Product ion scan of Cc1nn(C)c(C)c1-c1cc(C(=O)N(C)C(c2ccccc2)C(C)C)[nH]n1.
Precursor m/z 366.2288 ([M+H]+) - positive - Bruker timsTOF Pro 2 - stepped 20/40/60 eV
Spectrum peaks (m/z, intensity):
strong [above 30% of base peak]: 366.2310 [C21H28N5O+] 203.0940 [C10H11N4O+]. medium [5-30%]: 147.0925 132.0689 131.0615. weak [below 5%]: 175.0882 91.0549 [C7H7+] 106.0657 148.0904 234.1362 [C11H16N5O+].
Ion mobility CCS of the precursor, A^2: 202.3
